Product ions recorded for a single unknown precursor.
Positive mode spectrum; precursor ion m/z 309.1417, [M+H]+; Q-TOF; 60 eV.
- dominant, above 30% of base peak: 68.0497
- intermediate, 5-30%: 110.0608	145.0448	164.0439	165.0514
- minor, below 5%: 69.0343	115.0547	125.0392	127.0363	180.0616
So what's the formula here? C16H18F2N2O2. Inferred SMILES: Cc1noc(C)c1CN1CC(O)CC1c1ccc(F)c(F)c1.
